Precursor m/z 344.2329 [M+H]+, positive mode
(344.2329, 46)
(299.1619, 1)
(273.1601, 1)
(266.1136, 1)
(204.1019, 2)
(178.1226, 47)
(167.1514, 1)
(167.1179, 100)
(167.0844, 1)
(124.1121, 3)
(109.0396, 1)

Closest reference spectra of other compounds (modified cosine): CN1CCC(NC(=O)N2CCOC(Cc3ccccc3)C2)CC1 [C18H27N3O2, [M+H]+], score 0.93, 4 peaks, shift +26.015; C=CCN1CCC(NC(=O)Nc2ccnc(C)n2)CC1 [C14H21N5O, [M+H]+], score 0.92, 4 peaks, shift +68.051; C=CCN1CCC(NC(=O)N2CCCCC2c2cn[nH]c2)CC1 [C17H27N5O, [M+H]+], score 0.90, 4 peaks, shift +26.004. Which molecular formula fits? C20H29N3O2. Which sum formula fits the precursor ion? C20H30N3O2+. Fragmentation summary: 178.1226 C11H16NO+; 167.1179 C9H15N2O+; 124.1121 C8H14N+. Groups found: methoxy; tertiary amine; urea; benzene ring; piperidine; pyrrolidine. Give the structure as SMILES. COc1ccc(C2CCN(C(=O)NC3CCN(C4CC4)CC3)C2)cc1. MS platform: Orbitrap ID-X. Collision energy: NCE 20%.
